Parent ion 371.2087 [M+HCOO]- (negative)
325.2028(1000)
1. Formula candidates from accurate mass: C19H26N4O (-0.5 ppm), C9H24F2N10O (+0.7 ppm), C19H34S2 (+0.9 ppm), C16H27FN4O2 (-4.0 ppm), C16H32F2O2S (+4.3 ppm); 11 CHNOPSFCl formulas within 5 ppm
2. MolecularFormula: C19H26N4O
3. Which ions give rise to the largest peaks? 325.2028 C19H25N4O-
4. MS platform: Orbitrap ID-X
5. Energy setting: 20% (normalized)
